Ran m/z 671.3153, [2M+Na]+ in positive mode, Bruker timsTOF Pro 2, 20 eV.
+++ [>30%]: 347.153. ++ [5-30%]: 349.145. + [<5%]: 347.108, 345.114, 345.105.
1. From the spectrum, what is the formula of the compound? C15H24N4O2S
